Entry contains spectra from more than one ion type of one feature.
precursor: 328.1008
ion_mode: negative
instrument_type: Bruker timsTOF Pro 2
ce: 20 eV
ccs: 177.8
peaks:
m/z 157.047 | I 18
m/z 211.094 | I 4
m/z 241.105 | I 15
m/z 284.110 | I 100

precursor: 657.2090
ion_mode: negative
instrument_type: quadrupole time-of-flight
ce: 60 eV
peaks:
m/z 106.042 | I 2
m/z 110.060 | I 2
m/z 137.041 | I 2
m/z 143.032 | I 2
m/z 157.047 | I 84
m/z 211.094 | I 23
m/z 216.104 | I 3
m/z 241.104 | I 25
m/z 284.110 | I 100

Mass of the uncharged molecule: 329.1081 from 328.1008 as [M-H]-; 329.1081 from 657.2090 as [2M-H]-.
1. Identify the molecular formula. C15H17F2NO5
2. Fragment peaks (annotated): from the [2M-H]- precursor, 284.110 C14H16F2NO3-; 211.094 C12H13F2O-; 157.047 C8H7F2O-
3. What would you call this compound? 2-({4-[4-(difluoromethoxy)phenyl]oxan-4-yl}carbamoyl)acetic acid
4. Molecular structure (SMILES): O=C(O)CC(=O)NC1(c2ccc(OC(F)F)cc2)CCOCC1
